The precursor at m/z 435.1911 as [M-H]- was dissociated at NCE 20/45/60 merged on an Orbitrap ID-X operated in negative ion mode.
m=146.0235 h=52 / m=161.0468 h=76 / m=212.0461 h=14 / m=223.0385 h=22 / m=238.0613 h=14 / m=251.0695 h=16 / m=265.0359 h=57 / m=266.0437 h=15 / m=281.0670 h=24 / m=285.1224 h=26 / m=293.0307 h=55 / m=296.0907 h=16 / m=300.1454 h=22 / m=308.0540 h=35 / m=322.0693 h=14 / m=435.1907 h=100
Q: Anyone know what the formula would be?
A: C25H28N2O5
Q: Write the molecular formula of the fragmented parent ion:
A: C25H27N2O5-
Q: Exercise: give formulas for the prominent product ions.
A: 308.0540 C17H10NO5-, 285.1224 C16H17N2O3-, 281.0670 C16H11NO4-
Q: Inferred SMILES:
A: c1ccc2oc(NC(=O)CN3CCC(C)CC3)c(-c3ccc(OC)c(OC)c3)c(=O)c2c1
